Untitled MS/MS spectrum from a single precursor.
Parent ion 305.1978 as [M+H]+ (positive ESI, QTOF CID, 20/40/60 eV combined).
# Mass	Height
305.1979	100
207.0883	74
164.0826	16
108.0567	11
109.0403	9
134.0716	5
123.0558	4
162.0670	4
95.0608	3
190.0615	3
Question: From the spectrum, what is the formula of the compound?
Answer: C16H24N4O2
Question: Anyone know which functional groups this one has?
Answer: amide; pyrazole
Question: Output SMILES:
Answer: Cc1nc(-c2cnn(C)c2)oc1C(=O)NC(C)(C)C(C)(C)C
